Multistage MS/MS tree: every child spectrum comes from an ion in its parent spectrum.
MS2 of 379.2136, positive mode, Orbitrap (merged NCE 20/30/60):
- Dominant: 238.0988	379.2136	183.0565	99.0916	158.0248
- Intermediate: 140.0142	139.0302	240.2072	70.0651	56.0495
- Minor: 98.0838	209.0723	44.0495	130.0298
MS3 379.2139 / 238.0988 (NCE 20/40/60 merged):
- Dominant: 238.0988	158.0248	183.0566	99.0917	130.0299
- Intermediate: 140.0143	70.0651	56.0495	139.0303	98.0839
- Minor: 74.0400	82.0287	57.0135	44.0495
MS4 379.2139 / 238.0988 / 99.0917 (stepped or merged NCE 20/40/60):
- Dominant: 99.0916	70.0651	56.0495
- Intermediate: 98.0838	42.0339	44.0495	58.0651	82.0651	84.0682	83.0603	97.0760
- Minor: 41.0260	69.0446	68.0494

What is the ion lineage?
C19H28FN4O3+, minus C8H15NO gives C11H13FN3O2+, minus C6H2FNO2 gives C5H11N2+
adduct	[M+H]+
formula	C19H27FN4O3
smiles	CC1CCC(NC(=O)CN2CCN(C(=O)c3cc(F)c[nH]c3=O)CC2)CC1
name	2-[4-(5-fluoro-2-hydroxypyridine-3-carbonyl)piperazin-1-yl]-N-(4-methylcyclohexyl)acetamide
